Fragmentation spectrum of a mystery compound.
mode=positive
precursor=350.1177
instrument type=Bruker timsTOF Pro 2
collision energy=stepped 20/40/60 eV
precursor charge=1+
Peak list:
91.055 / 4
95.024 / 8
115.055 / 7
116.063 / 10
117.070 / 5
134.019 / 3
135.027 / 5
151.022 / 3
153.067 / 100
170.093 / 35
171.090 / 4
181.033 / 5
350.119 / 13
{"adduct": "[M+H]+", "formula": "C16H19N3O4S", "groups": "amide; methoxy; benzene ring; pyrazole", "smiles": "COCCn1ccc(C(=O)NC2CCS(=O)(=O)c3ccccc32)n1"}
